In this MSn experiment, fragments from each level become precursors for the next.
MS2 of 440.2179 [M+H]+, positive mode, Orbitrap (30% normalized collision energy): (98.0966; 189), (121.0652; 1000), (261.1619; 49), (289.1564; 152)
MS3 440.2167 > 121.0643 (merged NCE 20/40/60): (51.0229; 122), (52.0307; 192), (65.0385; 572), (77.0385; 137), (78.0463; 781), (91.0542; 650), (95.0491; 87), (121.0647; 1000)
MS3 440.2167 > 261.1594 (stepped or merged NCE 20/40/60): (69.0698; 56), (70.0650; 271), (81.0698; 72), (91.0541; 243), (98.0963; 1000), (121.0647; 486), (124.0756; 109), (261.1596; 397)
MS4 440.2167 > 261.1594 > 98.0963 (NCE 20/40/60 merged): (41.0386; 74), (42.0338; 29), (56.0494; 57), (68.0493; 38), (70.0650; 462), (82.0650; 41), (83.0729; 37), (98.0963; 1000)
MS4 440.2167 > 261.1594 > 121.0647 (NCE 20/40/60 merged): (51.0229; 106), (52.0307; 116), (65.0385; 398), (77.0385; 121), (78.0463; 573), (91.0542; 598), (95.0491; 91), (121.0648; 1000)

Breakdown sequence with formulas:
C24H30N3O5+ -(C16H21N3O4)-> C8H9O+
C24H30N3O5+ -(C9H9NO3)-> C15H21N2O2+ -(C9H9NO2)-> C6H12N+
C24H30N3O5+ -(C9H9NO3)-> C15H21N2O2+ -(C7H12N2O)-> C8H9O+
1. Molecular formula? C24H29N3O5
2. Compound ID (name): N1-(2,3-DIHYDRO-1,4-BENZODIOXIN-6-YL)-N3-[(3-METHOXYPHENYL)METHYL]-3-METHYLPIPERIDINE-1,3-DICARBOXAMIDE
3. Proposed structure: c1c(NC(=O)N2CCCC(C)(C(=O)NCc3cccc(OC)c3)C2)ccc2c1OCCO2
